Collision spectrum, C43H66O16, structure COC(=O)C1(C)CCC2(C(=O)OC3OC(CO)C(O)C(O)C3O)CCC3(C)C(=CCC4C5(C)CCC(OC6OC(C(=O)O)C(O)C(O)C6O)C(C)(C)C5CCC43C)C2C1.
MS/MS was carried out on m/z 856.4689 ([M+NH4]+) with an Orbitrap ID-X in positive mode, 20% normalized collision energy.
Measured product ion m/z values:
mz,intensity,formula
163.149,4,C12H19+
180.087,18,
191.180,100,C14H23+
203.180,12,C15H23+
205.196,7,C15H25+
233.154,4,C15H21O2+
245.155,5,C16H21O2+
247.170,22,C16H23O2+
291.159,7,C17H23O4+
377.322,6,C28H41+
437.343,28,C30H45O2+
483.348,64,C31H47O4+
